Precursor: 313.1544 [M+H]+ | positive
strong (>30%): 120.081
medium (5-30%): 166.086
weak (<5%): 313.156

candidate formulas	C18H20N2O3 (-0.9 ppm), C9H22FN6O3P (-1.2 ppm), C11H20N8OS (-3.1 ppm), C13H29ClN2S2 (+3.4 ppm), C18H23ClF2 (+4.8 ppm); 19 CHNOPSFCl formulas within 5 ppm
formula	C18H20N2O3
class	Carboxylic acids and derivatives / Amino acids, peptides, and analogues
groups	carboxylic acid, amide, primary amine, benzene ring
smiles	NC(Cc1ccccc1)C(=O)NC(Cc1ccccc1)C(=O)O
name	H-phe-phe-oh
instrument	Orbitrap ID-X
collision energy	15% (normalized)
